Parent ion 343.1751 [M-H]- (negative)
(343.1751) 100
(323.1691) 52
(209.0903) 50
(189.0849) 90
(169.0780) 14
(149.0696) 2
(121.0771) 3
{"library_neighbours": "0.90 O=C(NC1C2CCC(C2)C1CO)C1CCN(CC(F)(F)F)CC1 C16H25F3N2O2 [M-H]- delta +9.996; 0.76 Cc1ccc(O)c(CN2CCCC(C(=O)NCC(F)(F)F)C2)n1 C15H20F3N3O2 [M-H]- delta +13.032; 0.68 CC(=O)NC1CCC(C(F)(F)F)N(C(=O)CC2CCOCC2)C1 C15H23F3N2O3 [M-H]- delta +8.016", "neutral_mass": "344.1824", "formula": "C16H23F3N4O", "precursor_ion": "C16H22F3N4O-", "fragments": "323.1691 C16H21F2N4O-, 209.0903 C8H12F3N2O-, 189.0849 C8H11F2N2O-", "rdbe": "6", "smiles": "FC(F)(F)CN1CCCC(C(=O)NCc2[nH]nc3c2CCCC3)C1", "instrument": "Bruker timsTOF Pro 2", "collision_energy": "20 eV", "ccs": "183.9"}
